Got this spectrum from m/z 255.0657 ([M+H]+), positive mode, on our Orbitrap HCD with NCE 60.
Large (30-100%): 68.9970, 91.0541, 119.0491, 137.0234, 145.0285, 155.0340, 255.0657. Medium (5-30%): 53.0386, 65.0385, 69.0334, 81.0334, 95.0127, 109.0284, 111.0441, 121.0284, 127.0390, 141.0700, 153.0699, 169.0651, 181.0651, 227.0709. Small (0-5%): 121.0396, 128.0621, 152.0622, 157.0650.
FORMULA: C15H10O4
FRAGMENTS: 145.0285 C9H5O2+; 119.0491 C8H7O+; 65.0385 C5H5+
RDBE: 11
NP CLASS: Shikimates and Phenylpropanoids / Flavonoids
SMILES: O=c1cc(-c2ccc(O)cc2)oc2cc(O)ccc12
NAME: 7,4'-Dihydroxyflavone
MAIN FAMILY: Fabaceae
